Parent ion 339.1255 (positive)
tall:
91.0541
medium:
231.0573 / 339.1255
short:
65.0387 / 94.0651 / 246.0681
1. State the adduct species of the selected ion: [M+H]+
2. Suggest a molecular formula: C20H19ClN2O
3. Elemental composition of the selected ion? C20H20ClN2O+
4. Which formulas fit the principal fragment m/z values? 231.0573 C14H12ClO+; 94.0651 C6H8N+; 91.0541 C7H7+
5. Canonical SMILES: c1ccccc1COc1ccc(CNCc2cccnc2)cc1Cl
6. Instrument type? Orbitrap ID-X
7. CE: merged NCE 15/20/60
